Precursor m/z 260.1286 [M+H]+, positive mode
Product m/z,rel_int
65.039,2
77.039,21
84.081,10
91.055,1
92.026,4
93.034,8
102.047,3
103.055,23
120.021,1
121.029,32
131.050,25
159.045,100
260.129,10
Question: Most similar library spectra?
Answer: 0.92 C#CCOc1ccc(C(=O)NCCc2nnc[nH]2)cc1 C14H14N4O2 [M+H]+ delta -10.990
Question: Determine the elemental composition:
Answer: C15H17NO3
Question: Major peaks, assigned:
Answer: 159.045 C10H7O2+, 131.050 C9H7O+, 121.029 C7H5O2+, 103.055 C8H7+, 93.034 C6H5O+, 92.026 C6H4O+, 84.081 C5H10N+, 77.039 C6H5+
Question: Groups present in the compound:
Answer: amide; alcohol; benzene ring; pyrrolidine; alkyne
Question: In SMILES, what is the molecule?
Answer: C#CCOc1ccc(C(=O)N2CCCC2CO)cc1
Question: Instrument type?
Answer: Bruker timsTOF Pro 2
Question: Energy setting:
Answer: 20/40/60 eV combined
Question: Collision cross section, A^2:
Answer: 161.8
